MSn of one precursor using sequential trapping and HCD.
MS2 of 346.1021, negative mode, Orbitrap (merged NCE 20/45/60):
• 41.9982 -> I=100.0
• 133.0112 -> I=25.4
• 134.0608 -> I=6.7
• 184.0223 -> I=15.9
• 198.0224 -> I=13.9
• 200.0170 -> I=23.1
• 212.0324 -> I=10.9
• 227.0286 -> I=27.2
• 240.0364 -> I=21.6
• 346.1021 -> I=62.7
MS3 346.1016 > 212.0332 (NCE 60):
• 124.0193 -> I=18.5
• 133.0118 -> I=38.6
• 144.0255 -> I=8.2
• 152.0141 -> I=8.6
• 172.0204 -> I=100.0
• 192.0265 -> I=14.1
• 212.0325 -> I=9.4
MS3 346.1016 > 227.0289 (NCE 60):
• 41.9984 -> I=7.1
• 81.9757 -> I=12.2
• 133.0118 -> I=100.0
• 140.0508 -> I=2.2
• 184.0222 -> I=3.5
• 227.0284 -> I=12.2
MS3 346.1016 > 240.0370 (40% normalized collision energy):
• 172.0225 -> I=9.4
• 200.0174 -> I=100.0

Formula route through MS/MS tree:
C20H16N3OS- -(C8H9N)-> C12H7N2OS-
C20H16N3OS- -(C7H8N)-> C13H8N2OS-
{"adduct": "[M-H]-", "formula": "C20H17N3OS", "smiles": "Cc1cccc(NCc2nc3scc(-c4ccccc4)c3c(=O)[nH]2)c1", "name": "5-phenyl-2-(3-toluidinomethyl)thieno[2,3-d]pyrimidin-4(3H)-one"}
